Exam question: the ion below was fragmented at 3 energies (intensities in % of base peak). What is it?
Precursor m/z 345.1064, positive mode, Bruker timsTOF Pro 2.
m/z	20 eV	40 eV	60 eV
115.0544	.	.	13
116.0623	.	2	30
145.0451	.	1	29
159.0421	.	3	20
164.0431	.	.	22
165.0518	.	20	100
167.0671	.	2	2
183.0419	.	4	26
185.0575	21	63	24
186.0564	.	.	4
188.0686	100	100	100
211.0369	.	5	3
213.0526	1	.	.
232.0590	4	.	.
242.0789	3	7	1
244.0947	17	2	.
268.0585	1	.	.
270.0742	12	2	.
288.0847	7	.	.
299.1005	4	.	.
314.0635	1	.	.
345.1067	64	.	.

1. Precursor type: [M+H]+
2. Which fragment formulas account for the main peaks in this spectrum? 270.0742 C13H11F3NO2+, 244.0947 C12H13F3NO+, 188.0686 C9H9F3N+, 185.0575 C10H8F3+, 183.0419 C10H6F3+, 164.0431 C10H6F2+, 159.0421 C8H6F3+
3. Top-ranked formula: C15H15F3N2O4
4. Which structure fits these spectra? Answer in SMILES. CN1C(=O)CC(C(=O)NCC(=O)O)C1c1ccc(C(F)(F)F)cc1
